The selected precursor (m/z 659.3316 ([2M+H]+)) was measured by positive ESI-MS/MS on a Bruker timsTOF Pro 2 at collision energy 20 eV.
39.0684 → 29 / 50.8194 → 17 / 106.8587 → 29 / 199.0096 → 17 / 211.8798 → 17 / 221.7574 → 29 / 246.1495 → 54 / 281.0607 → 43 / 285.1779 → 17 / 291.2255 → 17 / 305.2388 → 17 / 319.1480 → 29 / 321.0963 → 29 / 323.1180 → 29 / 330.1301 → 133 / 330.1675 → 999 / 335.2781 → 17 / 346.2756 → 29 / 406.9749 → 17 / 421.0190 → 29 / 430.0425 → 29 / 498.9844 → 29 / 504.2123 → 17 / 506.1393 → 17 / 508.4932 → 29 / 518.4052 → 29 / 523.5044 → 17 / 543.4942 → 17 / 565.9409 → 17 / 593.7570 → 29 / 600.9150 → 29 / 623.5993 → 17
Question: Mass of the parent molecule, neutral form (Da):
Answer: 329.1627
Question: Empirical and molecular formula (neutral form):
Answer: C19H23NO4
Question: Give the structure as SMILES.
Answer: CCc1ccc2occ(C(=O)N3CCC(CC(=O)OC)CC3)c2c1
